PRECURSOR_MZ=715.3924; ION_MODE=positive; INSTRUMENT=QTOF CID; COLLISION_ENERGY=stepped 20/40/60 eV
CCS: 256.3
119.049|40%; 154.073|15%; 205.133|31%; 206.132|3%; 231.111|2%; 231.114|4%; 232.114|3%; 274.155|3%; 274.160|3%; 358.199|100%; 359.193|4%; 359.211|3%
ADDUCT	[2M+H]+
FORMULA	C17H23N7O2
SMILES	Cc1ccc(C(=O)N2CCN(C(=O)NC(C)c3nnnn3C)CC2)cc1
